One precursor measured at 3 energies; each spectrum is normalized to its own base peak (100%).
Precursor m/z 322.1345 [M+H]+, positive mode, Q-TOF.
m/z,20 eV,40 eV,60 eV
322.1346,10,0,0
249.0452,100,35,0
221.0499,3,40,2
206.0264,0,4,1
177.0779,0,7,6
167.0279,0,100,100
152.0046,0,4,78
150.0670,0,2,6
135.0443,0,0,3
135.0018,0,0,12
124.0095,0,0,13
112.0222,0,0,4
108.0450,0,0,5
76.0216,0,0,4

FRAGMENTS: 249.0452 C10H9N4O2S+, 221.0499 C9H9N4OS+
FORMULA: C14H19N5O2S
SMILES: COc1ccc(-n2cnnc2SCC(=O)N(C)C(C)C)cn1
NAME: 2-{[4-(6-methoxypyridin-3-yl)-4H-1,2,4-triazol-3-yl]sulfanyl}-N-methyl-N-(propan-2-yl)acetamide
